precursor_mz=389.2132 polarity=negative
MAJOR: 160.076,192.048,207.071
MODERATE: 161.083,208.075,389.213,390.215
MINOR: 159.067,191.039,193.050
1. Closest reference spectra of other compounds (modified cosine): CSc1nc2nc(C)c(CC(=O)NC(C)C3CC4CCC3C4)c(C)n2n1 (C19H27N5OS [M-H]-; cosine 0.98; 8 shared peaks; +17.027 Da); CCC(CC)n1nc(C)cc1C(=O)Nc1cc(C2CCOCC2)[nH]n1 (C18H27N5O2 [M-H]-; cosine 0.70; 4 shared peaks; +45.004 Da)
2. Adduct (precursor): [M-H]-
3. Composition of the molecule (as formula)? C19H30N6OS
4. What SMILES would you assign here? CSc1nc2nc(C)c(CC(=O)NCCCN3CCCCC3C)c(C)n2n1
5. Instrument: Bruker timsTOF Pro 2
6. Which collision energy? 20/40/60 eV combined
7. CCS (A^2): 189.5
